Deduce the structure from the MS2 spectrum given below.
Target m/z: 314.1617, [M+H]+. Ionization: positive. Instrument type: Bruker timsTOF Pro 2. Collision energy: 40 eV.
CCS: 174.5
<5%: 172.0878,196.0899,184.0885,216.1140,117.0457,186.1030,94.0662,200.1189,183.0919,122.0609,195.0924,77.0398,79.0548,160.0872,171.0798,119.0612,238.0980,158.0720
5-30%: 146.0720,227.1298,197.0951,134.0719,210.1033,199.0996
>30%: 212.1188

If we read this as [M+H]+, the neutral should be 314.1617 - 1.0073 = 313.1544 Da.
Exam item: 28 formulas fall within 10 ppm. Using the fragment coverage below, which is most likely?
C16H19N5O2 +1.8 ppm, 100%
C13H20FN5O3 -1.9 ppm, 47%
C14H24N3O3P -3.5 ppm, 40%
C11H17F2N9 -9.8 ppm, 92%
C16H19N5O2 accounts for m/z 122.0609 as C7H8NO+, something the runner-up C11H17F2N9 cannot do.
Fragments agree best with C16H19N5O2, which has 10 rings plus double bonds and a +1.8 ppm error.
Here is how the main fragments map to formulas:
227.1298 C13H15N4+, loss of C3H5NO2
212.1188 C13H14N3+, loss of C3H6N2O2
210.1033 C13H12N3+, loss of C3H8N2O2
146.0720 C8H8N3+, loss of C8H12N2O2
134.0719 C7H8N3+, loss of C9H12N2O2
Assign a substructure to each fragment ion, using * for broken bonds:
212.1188 *CC1(*)CCCN(c2nccc(C)c2C#N)C1
210.1033 *CC1(*)CCCN(c2nccc(C)c2C#N)C1
134.0719 *N(*)c1nccc(C)c1C#N
In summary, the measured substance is Cc1noc(CC2(O)CCCN(c3nccc(C)c3C#N)C2)n1, of composition C16H19N5O2.
